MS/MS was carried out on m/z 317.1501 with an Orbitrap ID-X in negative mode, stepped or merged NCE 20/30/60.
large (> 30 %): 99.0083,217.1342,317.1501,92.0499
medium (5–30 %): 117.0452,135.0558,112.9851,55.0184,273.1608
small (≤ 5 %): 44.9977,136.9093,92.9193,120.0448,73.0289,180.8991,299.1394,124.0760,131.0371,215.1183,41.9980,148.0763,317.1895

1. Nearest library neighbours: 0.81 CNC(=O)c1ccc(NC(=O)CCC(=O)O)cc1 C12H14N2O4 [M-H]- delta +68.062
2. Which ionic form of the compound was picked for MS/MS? [M-H]-
3. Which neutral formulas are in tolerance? C15H24F2N2OS (-1.1 ppm), C17H22N2O4 (-1.8 ppm), C12H22F4N2O3 (+2.3 ppm), C18H23FN2S (+2.4 ppm), C17H25ClF2O (+3.7 ppm); 18 CHNOPSFCl formulas within 5 ppm
4. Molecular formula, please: C17H22N2O4
5. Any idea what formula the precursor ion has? C17H21N2O4-
6. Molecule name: 4-[2-(1-azepanylcarbonyl)anilino]-4-oxobutanoic acid
7. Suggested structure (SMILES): O=C(O)CCC(=O)Nc1ccccc1C(=O)N1CCCCCC1
